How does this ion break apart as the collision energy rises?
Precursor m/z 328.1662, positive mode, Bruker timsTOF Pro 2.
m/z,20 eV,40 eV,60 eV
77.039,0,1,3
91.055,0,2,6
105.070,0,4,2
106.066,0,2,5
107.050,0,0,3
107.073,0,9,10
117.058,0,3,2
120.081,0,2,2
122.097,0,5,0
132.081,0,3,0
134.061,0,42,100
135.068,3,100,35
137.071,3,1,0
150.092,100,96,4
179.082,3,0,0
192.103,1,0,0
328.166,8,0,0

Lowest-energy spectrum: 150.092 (C9H12NO+) on top. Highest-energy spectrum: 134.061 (C8H8NO+) on top.
ADDUCT: [M+H]+
FRAGMENTS: 150.092 C9H12NO+; 135.068 C8H9NO+; 134.061 C8H8NO+
FORMULA: C18H21N3O3
NAME: 4-{3-[(2-methoxy-5-methylphenyl)amino]propanamido}benzamide
SMILES: COc1ccc(C)cc1NCCC(=O)Nc1ccc(C(N)=O)cc1
